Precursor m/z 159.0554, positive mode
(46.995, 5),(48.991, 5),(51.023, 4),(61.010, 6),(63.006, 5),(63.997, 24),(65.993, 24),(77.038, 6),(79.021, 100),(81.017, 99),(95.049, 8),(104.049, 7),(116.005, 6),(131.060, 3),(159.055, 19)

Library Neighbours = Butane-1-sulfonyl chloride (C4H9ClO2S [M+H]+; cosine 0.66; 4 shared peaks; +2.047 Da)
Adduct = [M+H-H2O]+
Candidate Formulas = C9H8N2O2 (+0.6 ppm)
Formula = C9H8N2O2
Precursor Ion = C9H7N2O+
Groups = carboxylic acid, pyridine, imidazole
Smiles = Cc1ccn2cnc(C(=O)O)c2c1
Instrument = Orbitrap ID-X, MSn scans merged into one pseudo-MS2
Collision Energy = stepped or merged NCE 20/40/45/60
